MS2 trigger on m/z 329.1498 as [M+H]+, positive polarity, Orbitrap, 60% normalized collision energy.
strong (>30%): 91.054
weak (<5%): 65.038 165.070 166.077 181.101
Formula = C18H20N2O4
Precursor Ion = C18H21N2O4+
Fragments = 91.054 C7H7+
Diagnostic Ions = 91.054 = benzyl/tropylium
Smiles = O=C(NC(CO)C(=O)NCc1ccccc1)OCc1ccccc1
